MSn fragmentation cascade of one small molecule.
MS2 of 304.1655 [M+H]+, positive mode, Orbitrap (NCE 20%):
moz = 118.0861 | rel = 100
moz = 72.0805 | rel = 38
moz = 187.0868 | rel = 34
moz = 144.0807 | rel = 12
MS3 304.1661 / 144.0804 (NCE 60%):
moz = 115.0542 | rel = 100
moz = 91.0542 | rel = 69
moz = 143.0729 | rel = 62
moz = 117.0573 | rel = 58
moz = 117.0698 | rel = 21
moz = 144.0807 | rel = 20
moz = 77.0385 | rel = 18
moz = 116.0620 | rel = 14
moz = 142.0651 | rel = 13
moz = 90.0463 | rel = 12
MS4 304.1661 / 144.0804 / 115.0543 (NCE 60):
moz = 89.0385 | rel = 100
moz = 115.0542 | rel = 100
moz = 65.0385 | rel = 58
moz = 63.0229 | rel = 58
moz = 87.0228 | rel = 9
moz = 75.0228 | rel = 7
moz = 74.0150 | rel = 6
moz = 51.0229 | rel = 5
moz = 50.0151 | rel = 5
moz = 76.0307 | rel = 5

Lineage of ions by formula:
C16H22N3O3+, minus C6H12N2O3 gives C10H10N+, minus CH3N gives C9H7+
- Predicted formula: C16H21N3O3
- Based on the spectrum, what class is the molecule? Organic acids and derivatives / Carboxylic acids and derivatives
- Can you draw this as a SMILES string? CC(C)C(NC(=O)NCCc1c[nH]c2ccccc12)C(=O)O
